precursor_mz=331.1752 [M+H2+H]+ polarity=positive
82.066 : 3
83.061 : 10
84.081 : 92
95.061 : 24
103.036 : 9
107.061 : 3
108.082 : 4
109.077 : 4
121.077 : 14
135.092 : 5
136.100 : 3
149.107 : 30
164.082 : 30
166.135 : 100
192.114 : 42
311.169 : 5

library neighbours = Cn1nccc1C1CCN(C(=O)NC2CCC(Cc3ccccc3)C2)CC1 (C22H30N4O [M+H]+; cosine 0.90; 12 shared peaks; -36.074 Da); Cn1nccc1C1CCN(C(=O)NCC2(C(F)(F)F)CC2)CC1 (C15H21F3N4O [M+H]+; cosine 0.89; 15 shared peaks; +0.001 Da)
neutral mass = 328.1535
candidate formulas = C12H29ClN4S2 (+0.2 ppm), C14H24ClF3N2O (-2.0 ppm), C17H20N4O3 (-3.9 ppm), C12H26ClFN4OS (+7.0 ppm), C12H28N2O4S2 (+9.8 ppm); 45 CHNOPSFCl formulas within 10 ppm
formula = C17H20N4O3
precursor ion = C17H23N4O3+
fragments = 192.114 C10H14N3O+; 166.135 C9H16N3+; 164.082 C8H10N3O+; 149.107 C9H13N2+; 135.092 C8H11N2+; 121.077 C7H9N2+; 95.061 C5H7N2+; 83.061 C4H7N2+
smiles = COc1ccnc(N2CCN(C(=O)c3ccn(C)c(=O)c3)CC2)c1
instrument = Bruker timsTOF Pro 2
collision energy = 40 eV
ccs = 179.0
